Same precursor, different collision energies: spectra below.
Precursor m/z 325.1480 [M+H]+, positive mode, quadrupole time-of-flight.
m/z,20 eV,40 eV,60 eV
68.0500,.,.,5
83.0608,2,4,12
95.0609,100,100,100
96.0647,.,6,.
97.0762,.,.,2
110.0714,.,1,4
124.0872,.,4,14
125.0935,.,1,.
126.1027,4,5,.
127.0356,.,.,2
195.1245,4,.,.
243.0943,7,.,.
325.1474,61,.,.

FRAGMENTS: 124.0872 C6H10N3+; 95.0609 C5H7N2+; 83.0608 C4H7N2+
FORMULA: C15H18F2N4O2
SMILES: CN(Cc1cnn(C)c1)C(=O)NCCOc1ccc(F)c(F)c1
NAME: 1-[2-(3,4-difluorophenoxy)ethyl]-3-methyl-3-[(1-methyl-1H-pyrazol-4-yl)methyl]urea
